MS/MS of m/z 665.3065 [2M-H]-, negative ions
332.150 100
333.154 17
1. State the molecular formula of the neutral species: C18H23NO5
2. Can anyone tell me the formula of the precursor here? C36H45N2O10-
3. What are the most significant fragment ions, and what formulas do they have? 332.150 C18H22NO5-
4. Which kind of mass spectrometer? Bruker timsTOF Pro 2
5. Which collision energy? 20 eV
6. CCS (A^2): 246.2
